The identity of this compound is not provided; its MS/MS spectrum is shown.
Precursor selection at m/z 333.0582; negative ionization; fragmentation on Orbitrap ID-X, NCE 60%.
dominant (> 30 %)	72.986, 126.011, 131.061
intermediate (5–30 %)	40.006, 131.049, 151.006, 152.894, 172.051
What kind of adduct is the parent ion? [M-H]-. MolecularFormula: C15H15ClN4OS. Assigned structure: Cc1ccc(NC(=S)NNC(=O)Nc2ccc(Cl)cc2)cc1.
